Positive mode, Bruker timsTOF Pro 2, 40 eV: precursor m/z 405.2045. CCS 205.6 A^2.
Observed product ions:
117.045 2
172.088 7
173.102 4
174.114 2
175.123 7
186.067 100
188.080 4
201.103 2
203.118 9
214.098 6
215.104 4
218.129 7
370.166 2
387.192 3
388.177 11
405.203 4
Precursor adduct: [M+H]+. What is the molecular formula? C22H24N6O2. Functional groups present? amide, aniline nitrogen, benzene ring, piperidine. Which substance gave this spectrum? N-[5-carbamoyl-2-(piperidin-1-yl)phenyl]-5-methyl-2-phenyl-2H-1,2,3-triazole-4-carboxamide. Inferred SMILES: Cc1nn(-c2ccccc2)nc1C(=O)Nc1cc(C(N)=O)ccc1N1CCCCC1.
